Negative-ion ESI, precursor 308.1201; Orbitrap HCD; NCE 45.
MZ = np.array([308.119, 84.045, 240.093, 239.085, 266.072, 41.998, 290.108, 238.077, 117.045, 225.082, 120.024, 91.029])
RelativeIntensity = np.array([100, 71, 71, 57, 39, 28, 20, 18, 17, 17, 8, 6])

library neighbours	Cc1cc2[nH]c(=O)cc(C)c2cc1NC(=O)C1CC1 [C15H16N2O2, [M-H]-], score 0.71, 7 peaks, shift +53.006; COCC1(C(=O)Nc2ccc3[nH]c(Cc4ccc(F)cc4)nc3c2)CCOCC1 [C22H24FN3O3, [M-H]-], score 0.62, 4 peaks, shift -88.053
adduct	[M-H]-
formula	C18H16FN3O
fragments	290.108 C18H13FN3-, 240.093 C14H11FN3-, 239.085 C14H10FN3-, 238.077 C14H9FN3-, 225.082 C14H10FN2-, 84.045 C4H6NO-, 41.998 CNO-
class	Organoheterocyclic compounds > Azoles > Imidazoles
smiles	Cc1ccn2c(NC(=O)C3CC3)c(-c3ccc(F)cc3)nc2c1
